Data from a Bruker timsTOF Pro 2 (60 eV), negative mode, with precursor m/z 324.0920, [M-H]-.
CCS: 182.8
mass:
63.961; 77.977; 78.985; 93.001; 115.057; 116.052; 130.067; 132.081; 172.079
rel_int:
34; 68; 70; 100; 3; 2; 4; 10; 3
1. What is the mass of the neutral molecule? 325.0984
2. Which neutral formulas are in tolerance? C12H21Cl2F4N (+1.7 ppm), C15H19NO5S (+2.7 ppm), C8H11F4N9O (-9.2 ppm), C15H16FNO6 (+9.6 ppm); 55 CHNOPSFCl formulas within 10 ppm
3. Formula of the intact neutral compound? C15H19NO5S
4. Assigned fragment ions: 132.081 C9H10N-; 130.067 C9H8N-; 115.057 C9H7-; 93.001 C2H5O2S-; 78.985 CH3O2S-; 77.977 CH2O2S-; 63.961 O2S-
5. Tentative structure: CS(=O)(=O)CCCC(=O)N1CCc2c(cccc2C(=O)O)C1
